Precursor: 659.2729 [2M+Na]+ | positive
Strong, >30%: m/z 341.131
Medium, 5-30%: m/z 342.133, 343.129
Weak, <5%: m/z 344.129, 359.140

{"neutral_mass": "318.1413", "formula": "C14H23FN2O3S", "rdbe": "4", "instrument": "Bruker timsTOF Pro 2", "collision_energy": "20/40/60 eV combined", "ccs": "275.2"}
